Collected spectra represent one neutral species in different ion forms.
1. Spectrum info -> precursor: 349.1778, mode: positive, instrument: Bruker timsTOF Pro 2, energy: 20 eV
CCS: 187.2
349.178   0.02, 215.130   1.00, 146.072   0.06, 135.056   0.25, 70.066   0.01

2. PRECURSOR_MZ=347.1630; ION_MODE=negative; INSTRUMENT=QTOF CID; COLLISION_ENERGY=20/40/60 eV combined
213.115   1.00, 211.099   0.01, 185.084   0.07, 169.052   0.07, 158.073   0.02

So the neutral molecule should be 348.1705 from 349.1778 as [M+H]+, 348.1703 from 347.1630 as [M-H]-.
Formula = C19H20N6O
Fragments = from the [M+H]+ precursor, 215.130 C12H15N4+; 146.072 C8H8N3+; 135.056 C7H7N2O+
Smiles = Cc1cc(NC(=O)N2CCCC2c2nc(-c3ccccc3)n[nH]2)ccn1
